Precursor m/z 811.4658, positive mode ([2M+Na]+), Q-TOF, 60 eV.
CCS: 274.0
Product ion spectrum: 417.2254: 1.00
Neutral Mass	394.2369
Formula	C23H30N4O2
